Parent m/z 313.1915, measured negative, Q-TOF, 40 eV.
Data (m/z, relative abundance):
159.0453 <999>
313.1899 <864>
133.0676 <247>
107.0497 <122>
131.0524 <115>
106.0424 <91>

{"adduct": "[M-H]-", "neutral_mass": "314.1994", "formula": "C19H26N2O2", "smiles": "CN1CCC2(CC1)CCN(C(=O)C1CC1c1cccc(O)c1)C2"}
